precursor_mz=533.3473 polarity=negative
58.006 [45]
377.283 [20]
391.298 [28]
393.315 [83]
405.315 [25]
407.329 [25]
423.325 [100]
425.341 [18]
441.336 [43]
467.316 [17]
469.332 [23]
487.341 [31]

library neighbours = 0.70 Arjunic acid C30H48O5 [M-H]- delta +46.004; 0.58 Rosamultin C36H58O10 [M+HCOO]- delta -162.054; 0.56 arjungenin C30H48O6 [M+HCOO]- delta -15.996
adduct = [M+HCOO]-
formula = C30H48O5
fragments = 487.341 C30H47O5-; 441.336 C29H45O3-; 423.325 C29H43O2-; 407.329 C29H43O-; 405.315 C29H41O-; 393.315 C28H41O-; 391.298 C28H39O-; 58.006 C2H2O2-
instrument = Orbitrap ID-X
collision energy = NCE 60
